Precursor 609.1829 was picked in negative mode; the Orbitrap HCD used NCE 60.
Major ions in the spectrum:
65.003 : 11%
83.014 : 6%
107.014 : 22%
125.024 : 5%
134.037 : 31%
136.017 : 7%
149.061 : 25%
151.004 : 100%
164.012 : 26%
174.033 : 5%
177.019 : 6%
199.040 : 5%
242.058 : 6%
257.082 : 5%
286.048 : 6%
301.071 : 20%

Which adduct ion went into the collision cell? [M-H]-. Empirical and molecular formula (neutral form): C28H34O15. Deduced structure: COc1cc(C2CC(=O)c3c(O)cc(OC4OC(CO)C(O)C(O)C4OC4OC(C)C(O)C(O)C4O)cc3O2)ccc1O.
